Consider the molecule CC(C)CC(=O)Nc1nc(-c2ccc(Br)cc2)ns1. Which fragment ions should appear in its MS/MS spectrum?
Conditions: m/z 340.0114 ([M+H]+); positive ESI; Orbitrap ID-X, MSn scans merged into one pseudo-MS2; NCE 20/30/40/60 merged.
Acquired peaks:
strong (>30%): 75.001 213.932 255.954
medium (5-30%): 43.029 57.070 103.042 130.040 135.014 180.952 181.960 340.012
weak (<5%): 120.044
